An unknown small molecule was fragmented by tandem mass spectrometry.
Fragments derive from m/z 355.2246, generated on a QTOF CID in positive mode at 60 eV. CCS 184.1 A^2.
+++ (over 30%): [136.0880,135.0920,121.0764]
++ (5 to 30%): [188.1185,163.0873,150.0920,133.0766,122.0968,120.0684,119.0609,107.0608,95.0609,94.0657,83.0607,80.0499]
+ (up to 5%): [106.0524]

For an [M+H]+ ion, the uncharged species has mass 355.2246 - 1.0073 = 354.2173 Da.
Elemental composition C19H26N6O (+1.5 ppm, RDBE 10), picked from 35 formulas within 10 ppm.
Annotated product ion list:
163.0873 C9H11N2O+, loss of C10H16N4
136.0880 C7H10N3+, loss of C12H17N3O
135.0920 C8H11N2+, loss of C11H16N4O
133.0766 C8H9N2+, loss of C11H18N4O
121.0764 C7H9N2+, loss of C12H18N4O
107.0608 C6H7N2+, loss of C13H20N4O
95.0609 C5H7N2+, loss of C14H20N4O
Proposed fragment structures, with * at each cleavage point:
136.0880 *CNc1ncc(C)c(C)n1
107.0608 *c1ncc(C)c(C)n1
95.0609 *C(*)c1nccn1C
The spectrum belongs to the C19H26N6O compound Cc1cnc(NCC2CCC(=O)N(C3CC3)C2c2nccn2C)nc1C.
